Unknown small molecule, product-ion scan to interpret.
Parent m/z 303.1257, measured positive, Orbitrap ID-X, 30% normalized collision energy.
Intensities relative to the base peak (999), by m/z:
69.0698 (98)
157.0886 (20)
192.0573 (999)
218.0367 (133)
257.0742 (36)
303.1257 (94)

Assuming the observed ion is [M+H]+, M is 303.1257 - 1.0073 = 302.1184 Da.
formula_candidates=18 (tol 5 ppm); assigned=C17H19ClN2O; error=-0.6 ppm; rdbe=9
Fragment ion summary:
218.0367 C12H9ClNO+, loss of C5H11N
192.0573 C11H11ClN+, loss of C6H9NO
69.0698 C5H9+, loss of C12H11ClN2O
Each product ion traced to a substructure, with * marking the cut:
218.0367 *C(=O)c1cc(-c2ccc(Cl)cc2)[nH]c1C
192.0573 *c1cc(-c2ccc(Cl)cc2)[nH]c1C
69.0698 *C1CCCC1
Hence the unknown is Cc1[nH]c(-c2ccc(Cl)cc2)cc1C(=O)NC1CCCC1, corresponding to C17H19ClN2O.
